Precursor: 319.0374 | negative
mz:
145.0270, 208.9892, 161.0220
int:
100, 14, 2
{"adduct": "[M-H]-", "candidate_formulas": "C12H11F3N2O3S (+1.3 ppm), C8H15Cl2FN4O4 (-2.4 ppm), C16H9N4O2P (-5.1 ppm), C11H14Cl2F4N2 (-7.3 ppm), C10H11ClF2N6S (+7.6 ppm); 96 CHNOPSFCl formulas within 10 ppm", "formula": "C12H11F3N2O3S", "fragments": "208.9892 C7H4F3O2S-, 145.0270 C7H4F3-", "smiles": "o1nc(C)c(NS(=O)(=O)c2cccc(C(F)(F)F)c2)c1C", "name": "N-(3,5-dimethyl-1,2-oxazol-4-yl)-3-(trifluoromethyl)benzene-1-sulfonamide", "instrument": "Bruker timsTOF Pro 2", "collision_energy": "40 eV", "ccs": "159.8"}
